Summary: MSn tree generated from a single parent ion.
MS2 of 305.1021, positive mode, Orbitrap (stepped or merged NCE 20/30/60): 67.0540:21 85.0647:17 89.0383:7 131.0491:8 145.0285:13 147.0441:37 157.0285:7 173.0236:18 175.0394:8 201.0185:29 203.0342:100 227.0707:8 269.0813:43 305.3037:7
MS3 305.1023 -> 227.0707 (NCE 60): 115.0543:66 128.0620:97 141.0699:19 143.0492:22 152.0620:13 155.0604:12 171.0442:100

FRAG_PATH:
C16H17O6+ -(C2H6O3)-> C14H11O3+
Adduct: [M+H]+
Formula: C16H16O6
Class: Furanocoumarins
Name: Heraclenol
Smiles: CC(C)(O)C(O)COc1c2occc2cc2ccc(=O)oc12
